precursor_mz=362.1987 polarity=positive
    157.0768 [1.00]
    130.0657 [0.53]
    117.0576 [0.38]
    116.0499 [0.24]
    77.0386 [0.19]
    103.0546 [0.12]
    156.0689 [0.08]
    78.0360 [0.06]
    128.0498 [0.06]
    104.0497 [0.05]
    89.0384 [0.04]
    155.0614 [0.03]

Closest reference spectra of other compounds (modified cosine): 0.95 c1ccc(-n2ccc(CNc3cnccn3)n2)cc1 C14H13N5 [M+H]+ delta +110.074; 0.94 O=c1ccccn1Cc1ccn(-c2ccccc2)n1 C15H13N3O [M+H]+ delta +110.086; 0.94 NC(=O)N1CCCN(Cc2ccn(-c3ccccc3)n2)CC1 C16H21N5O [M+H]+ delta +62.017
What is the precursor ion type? [M+H]+
Candidate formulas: C17H31NO5S (-2.4 ppm), C21H23N5O (+3.2 ppm), C11H29F2N7S2 (+5.6 ppm), C11H29FN5O5P (+6.6 ppm); 41 CHNOPSFCl formulas within 10 ppm
Composition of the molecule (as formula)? C21H23N5O
Top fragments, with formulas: 157.0768 C10H9N2+; 156.0689 C10H8N2+; 155.0614 C10H7N2+; 128.0498 C9H6N+; 78.0360 C5H4N+; 77.0386 C6H5+
Telltale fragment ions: 77.0386 = phenyl
Predicted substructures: amide; tertiary amine; benzene ring; pyridine; pyrazole
Best-matching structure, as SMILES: O=C(c1ccccn1)N1CCCN(Cc2ccn(-c3ccccc3)n2)CC1
Which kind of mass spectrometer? Bruker timsTOF Pro 2
Collision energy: 60 eV
Collision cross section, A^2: 183.2
